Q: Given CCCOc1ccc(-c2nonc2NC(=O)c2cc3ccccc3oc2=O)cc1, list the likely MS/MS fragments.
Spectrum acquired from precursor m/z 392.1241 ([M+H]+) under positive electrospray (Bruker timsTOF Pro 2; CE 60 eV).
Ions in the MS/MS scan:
173.024; 999 | 172.040; 25 | 145.029; 222 | 129.046; 45 | 129.034; 45
121.029; 41 | 119.038; 20 | 101.039; 522 | 89.039; 280 | 75.023; 45
